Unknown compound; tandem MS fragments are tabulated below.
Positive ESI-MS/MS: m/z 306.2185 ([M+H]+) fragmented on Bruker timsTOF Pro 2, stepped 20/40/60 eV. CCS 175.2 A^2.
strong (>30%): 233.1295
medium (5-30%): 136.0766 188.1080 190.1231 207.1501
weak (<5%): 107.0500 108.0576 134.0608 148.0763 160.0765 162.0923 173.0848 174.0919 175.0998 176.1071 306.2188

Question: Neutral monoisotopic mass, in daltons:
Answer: 305.2103
Question: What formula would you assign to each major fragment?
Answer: 233.1295 C13H17N2O2+, 207.1501 C12H19N2O+, 190.1231 C12H16NO+, 188.1080 C12H14NO+, 175.0998 C11H13NO+, 162.0923 C10H12NO+, 136.0766 C8H10NO+
Question: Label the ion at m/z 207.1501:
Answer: C12H19N2O+
Question: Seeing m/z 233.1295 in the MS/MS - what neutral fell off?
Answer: C4H11N
Question: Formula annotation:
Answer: C17H27N3O2
Question: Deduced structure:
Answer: CCC(C)NC(=O)NCC1CCN(c2cccc(OC)c2)C1
